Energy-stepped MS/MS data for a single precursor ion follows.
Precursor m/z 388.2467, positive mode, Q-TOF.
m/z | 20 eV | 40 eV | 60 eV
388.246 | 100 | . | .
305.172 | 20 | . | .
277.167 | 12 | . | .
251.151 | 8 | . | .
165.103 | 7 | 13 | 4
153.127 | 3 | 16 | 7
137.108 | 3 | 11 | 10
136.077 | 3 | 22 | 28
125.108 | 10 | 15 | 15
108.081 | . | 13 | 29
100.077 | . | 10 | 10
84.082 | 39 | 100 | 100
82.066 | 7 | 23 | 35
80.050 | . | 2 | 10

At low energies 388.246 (C19H30N7O2+) dominates the spectrum; 84.082 (C5H10N+) does so at high energies.
What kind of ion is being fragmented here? [M+H]+
Q: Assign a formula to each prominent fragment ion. 305.172 C14H21N6O2+, 165.103 C9H13N2O+, 137.108 C8H13N2+, 136.077 C8H10NO+, 125.108 C7H13N2+, 84.082 C5H10N+, 82.066 C5H8N+
Top-ranked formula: C19H29N7O2
Can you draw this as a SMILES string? Cc1c(C(=O)NC(C)c2nc(C3CCCCC3)no2)nnn1C1CCNCC1
